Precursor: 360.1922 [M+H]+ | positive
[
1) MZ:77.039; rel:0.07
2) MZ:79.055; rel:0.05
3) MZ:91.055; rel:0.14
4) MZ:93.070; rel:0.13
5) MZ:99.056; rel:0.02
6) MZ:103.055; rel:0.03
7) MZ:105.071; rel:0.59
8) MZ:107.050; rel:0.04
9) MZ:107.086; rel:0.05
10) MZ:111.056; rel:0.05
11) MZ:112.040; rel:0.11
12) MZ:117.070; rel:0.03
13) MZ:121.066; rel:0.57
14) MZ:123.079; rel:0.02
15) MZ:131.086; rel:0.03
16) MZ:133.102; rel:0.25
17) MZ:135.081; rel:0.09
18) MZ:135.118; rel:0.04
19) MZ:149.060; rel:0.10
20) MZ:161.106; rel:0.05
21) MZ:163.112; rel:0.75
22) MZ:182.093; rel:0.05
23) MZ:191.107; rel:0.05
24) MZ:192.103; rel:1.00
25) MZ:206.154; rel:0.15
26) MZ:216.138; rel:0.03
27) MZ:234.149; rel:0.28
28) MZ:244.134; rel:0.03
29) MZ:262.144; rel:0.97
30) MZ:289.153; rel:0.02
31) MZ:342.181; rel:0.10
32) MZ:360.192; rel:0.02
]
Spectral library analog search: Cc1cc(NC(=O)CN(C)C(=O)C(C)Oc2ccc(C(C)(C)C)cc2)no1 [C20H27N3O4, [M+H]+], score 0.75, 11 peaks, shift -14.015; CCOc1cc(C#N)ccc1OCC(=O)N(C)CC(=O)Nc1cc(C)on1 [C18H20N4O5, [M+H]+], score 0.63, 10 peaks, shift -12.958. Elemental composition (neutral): C19H25N3O4. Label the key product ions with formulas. 262.144 C15H20NO3+, 192.103 C11H14NO2+, 163.112 C11H15O+, 121.066 C8H9O+, 105.071 C8H9+. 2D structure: Cc1cc(NC(=O)CN(C)C(=O)COc2ccc(C(C)C)c(C)c2)no1. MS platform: Bruker timsTOF Pro 2. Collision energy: stepped 20/40/60 eV. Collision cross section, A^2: 184.3.
